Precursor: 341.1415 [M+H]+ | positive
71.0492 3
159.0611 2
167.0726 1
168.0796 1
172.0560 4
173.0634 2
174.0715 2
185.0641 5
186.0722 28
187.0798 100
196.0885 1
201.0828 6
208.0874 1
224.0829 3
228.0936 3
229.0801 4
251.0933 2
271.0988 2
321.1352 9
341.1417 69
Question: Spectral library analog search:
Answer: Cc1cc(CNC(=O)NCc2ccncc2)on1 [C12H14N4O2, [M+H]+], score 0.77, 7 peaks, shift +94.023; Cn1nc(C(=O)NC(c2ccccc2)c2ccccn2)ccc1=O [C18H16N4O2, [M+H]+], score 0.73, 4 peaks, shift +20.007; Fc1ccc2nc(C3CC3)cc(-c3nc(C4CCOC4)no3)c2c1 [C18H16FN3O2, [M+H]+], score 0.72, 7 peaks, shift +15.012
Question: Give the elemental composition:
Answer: C18H17FN4O2
Question: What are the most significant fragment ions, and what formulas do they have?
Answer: 321.1352 C18H17N4O2+, 201.0828 C12H10FN2+, 187.0798 C12H10FN+, 186.0722 C12H9FN+, 185.0641 C12H8FN+
Question: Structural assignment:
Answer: c1c(-c2ccncc2)ccc(CNc2nnc(C3CCCO3)o2)c1F
Question: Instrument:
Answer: Bruker timsTOF Pro 2
Question: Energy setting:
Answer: 20/40/60 eV combined
Question: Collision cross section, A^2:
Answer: 194.8
